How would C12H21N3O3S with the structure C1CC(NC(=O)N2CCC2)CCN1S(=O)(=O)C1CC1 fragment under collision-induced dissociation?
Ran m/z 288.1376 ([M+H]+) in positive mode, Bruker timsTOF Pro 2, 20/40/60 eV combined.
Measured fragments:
tall at m/z 84.045 [C4H6NO+] 134.028 [C4H8NO2S+] 188.075 [C8H14NO2S+] 231.080 [C9H15N2O3S+] 288.138 [C12H22N3O3S+].
medium at m/z 82.065 [C5H8N+] 84.081 [C5H10N+] 101.071 [C4H9N2O+] 105.001 [C3H5O2S+] 124.113.
short at m/z 68.049 [C4H6N+] 83.073 [C5H9N+] 96.082 [C6H10N+] 136.023 190.072 205.101 [C8H17N2O2S+].
Ion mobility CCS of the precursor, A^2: 161.3
